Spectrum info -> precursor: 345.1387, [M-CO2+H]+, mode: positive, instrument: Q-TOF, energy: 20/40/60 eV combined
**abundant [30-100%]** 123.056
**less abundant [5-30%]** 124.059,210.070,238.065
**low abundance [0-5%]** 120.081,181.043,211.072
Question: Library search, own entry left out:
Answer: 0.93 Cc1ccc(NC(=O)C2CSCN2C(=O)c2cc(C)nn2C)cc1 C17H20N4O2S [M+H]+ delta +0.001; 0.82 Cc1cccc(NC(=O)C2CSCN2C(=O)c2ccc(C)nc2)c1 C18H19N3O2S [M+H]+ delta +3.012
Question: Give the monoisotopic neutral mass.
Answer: 388.1205
Question: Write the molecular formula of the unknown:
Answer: C18H20N4O4S
Question: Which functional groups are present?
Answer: sulfonamide, benzene ring, pyridine, morpholine
Question: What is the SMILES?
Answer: CCc1nnc(C2CN(S(=O)(=O)Cc3cccc4cccnc34)CCO2)o1
Question: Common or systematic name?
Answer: 8-({[2-(5-ethyl-1,3,4-oxadiazol-2-yl)morpholin-4-yl]sulfonyl}methyl)quinoline
